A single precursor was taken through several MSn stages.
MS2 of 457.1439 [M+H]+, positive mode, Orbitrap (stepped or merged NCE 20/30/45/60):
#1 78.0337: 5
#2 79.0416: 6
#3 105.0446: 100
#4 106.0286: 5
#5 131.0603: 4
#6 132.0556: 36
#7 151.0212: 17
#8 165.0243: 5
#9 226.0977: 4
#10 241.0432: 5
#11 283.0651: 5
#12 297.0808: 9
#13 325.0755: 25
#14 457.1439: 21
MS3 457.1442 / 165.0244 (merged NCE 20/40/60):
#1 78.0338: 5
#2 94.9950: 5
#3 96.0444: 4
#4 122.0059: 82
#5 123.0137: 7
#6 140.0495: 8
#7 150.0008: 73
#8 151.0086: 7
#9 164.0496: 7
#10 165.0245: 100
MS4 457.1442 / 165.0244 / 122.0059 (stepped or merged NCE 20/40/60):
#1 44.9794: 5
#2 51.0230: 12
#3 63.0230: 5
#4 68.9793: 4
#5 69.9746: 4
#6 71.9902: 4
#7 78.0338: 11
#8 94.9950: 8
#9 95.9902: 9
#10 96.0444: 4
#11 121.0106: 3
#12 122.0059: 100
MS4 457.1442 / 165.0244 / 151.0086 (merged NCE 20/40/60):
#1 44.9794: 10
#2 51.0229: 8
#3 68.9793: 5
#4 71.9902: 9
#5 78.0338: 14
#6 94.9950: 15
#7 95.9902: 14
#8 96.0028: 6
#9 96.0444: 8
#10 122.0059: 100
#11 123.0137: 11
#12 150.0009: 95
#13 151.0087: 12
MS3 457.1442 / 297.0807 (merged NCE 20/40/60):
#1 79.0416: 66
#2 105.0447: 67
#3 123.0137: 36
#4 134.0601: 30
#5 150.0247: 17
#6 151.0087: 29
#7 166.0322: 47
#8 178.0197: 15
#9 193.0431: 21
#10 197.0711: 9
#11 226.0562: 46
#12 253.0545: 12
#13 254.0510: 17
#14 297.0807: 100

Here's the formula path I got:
C24H21N6O2S+, minus C9H8N2O gives C15H13N4OS+
Formula	C24H20N6O2S
Class	Oxadiazoles
Smiles	C(Sc1nnc(-c2ccncc2)n1-c1ccc(OC)cc1)c1nc(-c2ccc(C)cc2)no1
Name	JW74
